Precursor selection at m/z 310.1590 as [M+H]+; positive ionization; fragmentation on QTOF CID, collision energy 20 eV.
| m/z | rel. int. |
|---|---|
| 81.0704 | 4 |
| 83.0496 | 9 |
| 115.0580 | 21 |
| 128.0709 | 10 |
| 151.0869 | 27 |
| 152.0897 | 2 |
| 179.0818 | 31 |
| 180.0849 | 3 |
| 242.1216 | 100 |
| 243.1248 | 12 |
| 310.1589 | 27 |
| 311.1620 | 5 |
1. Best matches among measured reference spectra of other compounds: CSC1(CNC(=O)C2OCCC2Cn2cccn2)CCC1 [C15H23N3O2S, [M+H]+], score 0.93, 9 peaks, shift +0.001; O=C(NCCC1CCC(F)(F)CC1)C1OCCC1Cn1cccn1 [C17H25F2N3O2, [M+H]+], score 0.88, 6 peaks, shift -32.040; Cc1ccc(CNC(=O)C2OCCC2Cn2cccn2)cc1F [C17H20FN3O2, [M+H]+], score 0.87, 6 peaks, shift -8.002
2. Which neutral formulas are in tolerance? C23H19N (-0.1 ppm), C15H23N3O2S (+2.0 ppm), C10H18F3N7O (-2.5 ppm), C12H21F6NO (-3.3 ppm); 27 CHNOPSFCl formulas within 10 ppm
3. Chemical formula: C15H23N3O2S
4. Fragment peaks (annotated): 242.1216 C12H20NO2S+; 179.0818 C9H11N2O2+; 151.0869 C8H11N2O+; 128.0709 C6H10NO2+; 115.0580 C6H11S+; 83.0496 C5H7O+
5. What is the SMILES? CCSC1(CNC(=O)C2OCCC2Cn2cccn2)CC1
